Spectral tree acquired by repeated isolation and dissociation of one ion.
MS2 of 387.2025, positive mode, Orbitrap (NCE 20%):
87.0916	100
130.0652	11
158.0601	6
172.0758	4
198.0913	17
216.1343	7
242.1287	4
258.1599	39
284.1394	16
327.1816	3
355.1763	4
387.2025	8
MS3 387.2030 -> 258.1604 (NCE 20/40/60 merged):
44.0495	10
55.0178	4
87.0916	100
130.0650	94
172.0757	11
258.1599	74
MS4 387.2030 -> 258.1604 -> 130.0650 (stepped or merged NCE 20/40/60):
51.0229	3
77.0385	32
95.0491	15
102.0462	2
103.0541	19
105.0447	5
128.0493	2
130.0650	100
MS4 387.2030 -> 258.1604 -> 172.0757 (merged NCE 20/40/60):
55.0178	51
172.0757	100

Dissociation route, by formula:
C20H27N4O4+ -(C5H7NO3)-> C15H20N3O+ -(C6H12N2O)-> C9H8N+
C20H27N4O4+ -(C5H7NO3)-> C15H20N3O+ -(C4H10N2)-> C11H10NO+
adduct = [M+H]+
formula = C20H26N4O4
smiles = COC(=O)C(C)NC(=O)N1CCN(C(=O)CCc2c[nH]c3ccccc23)CC1
